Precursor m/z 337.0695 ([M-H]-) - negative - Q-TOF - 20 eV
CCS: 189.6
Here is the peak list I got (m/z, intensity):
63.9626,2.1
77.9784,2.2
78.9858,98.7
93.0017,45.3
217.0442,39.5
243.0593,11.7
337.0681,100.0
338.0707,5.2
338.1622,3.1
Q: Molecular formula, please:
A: C15H18N2O3S2
Q: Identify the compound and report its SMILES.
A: Cc1nc(-c2cccc(C(=O)NC(C)CS(C)(=O)=O)c2)cs1
